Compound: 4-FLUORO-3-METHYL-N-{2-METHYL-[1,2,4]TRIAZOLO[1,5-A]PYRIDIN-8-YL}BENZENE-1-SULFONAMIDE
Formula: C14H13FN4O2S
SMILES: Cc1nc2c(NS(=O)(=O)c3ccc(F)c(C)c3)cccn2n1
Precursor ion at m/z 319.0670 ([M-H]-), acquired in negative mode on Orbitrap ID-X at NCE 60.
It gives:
147.068 999 C7H7N4-
145.052 413 C7H5N4-
109.046 98 C7H6F-
173.008 81 C7H6FO2S-
146.060 74 C7H6N4-
253.090 61
319.068 49 C14H12FN4O2S-
105.033 45
125.041 44
255.106 27
77.965 20 NO2S-
